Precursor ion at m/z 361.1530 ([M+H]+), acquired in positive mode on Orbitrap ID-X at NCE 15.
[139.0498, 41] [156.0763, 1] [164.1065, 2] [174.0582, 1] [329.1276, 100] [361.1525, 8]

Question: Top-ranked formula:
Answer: C14H24N4O5S
Question: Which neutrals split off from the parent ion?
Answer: CH4O (methanol) to 329.1276
Question: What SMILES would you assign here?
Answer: COc1nn(C)cc1C(=O)NCC1(OC)CCN(S(C)(=O)=O)CC1
